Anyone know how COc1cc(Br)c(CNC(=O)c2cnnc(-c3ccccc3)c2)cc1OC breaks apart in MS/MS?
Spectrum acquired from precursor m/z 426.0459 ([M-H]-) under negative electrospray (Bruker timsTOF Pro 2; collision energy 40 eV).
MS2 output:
78.9195|100 101.0401|4 127.0552|81 155.0620|64 239.9276|8 244.0884|4 269.9777|4 316.0739|9
Collision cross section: 201.2
